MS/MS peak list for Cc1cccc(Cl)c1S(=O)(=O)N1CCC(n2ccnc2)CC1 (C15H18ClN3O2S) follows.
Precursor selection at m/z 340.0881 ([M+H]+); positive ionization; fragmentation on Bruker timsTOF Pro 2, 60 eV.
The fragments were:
|Product m/z|RA|ion|
|---:|---:|---:|
|69.0454|3|C3H5N2+|
|82.0658|4|C5H8N+|
|89.0392|27|C7H5+|
|99.0001|15||
|125.0157|100|C7H6Cl+|
Ion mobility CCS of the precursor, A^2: 176.3
